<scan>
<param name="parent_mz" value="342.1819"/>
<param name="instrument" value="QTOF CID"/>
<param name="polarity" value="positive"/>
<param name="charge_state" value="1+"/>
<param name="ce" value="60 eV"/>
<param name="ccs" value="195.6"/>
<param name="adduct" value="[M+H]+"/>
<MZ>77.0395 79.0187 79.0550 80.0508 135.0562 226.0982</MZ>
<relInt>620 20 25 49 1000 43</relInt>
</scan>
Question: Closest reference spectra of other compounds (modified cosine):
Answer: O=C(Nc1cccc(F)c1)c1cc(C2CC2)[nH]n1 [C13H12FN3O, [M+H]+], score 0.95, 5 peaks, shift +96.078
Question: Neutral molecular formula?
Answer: C19H23N3O3
Question: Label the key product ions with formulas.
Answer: 226.0982 C13H12N3O+; 135.0562 C7H7N2O+; 80.0508 C5H6N+; 77.0395 C6H5+
Question: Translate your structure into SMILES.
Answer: c1(NC(=O)c2cc(C3CC3)[nH]n2)ccc(OCC2CCOCC2)cc1
